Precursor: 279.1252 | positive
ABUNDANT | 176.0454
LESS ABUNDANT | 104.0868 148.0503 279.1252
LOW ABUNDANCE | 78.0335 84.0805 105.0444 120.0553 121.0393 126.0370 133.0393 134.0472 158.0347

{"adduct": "[M+H]+", "candidate_formulas": "C13H15FN4O2 (+0.1 ppm), C15H19ClN2O (-2.4 ppm), C12H22O5S (-3.1 ppm), C16H14N4O (+4.2 ppm), C12H19FO6 (+4.9 ppm); 12 CHNOPSFCl formulas within 5 ppm", "formula": "C13H15FN4O2", "precursor_ion": "C13H16FN4O2+", "fragments": "176.0454 C8H6N3O2+; 148.0503 C7H6N3O+; 104.0868 C5H11FN+", "smiles": "O=C1NCc2cc(NC(=O)N3CCCC(F)C3)cnc21", "instrument": "Orbitrap ID-X", "collision_energy": "stepped or merged NCE 20/30/60"}
